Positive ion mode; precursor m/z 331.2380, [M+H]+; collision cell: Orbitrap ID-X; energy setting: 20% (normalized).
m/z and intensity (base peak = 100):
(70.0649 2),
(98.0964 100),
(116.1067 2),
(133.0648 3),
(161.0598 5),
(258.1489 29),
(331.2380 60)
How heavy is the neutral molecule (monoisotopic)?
330.2307
Possible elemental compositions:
C20H30N2O2 (0.0 ppm), C15H31ClN6 (+2.6 ppm), C15H30F4N2O (+3.9 ppm); 7 CHNOPSFCl formulas within 5 ppm
Molecular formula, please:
C20H30N2O2
Determine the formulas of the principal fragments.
258.1489 C16H20NO2+, 161.0598 C10H9O2+, 98.0964 C6H12N+
Which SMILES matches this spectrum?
CCN(CC)CC1CCN(C(=O)C2CC2c2cccc(O)c2)CC1
